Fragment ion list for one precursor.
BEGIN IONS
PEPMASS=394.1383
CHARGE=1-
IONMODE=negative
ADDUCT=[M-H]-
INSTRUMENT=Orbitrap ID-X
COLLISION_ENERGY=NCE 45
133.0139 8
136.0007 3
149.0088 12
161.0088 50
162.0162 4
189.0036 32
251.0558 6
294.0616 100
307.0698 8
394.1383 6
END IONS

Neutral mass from [M-H]-: 394.1383 + 1.0073 = 395.1456 Da.
68 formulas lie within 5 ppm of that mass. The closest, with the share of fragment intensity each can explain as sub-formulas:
C19H20F3N3O3 -0.3 ppm, 100%
C13H22FN5O8 +0.8 ppm, 100%
C17H25N5O2S2 +1.5 ppm, 100%
C13H21F3N7O2P +2.4 ppm, 100%
Equally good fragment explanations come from C19H20F3N3O3 and C13H22FN5O8. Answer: C19H20F3N3O3, with -0.3 ppm error and RDBE 10.
Interpreting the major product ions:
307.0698 C15H10F3N2O2-, loss of morpholine (C4H9NO)
294.0616 C14H9F3N2O2-, loss of C5H10NO
133.0139 C5H2F3N-, loss of C14H17N2O3
Structure: O=C(NC(CN1CCOCC1)c1ccccc1)c1cc(C(F)(F)F)c[nH]c1=O (C19H20F3N3O3).
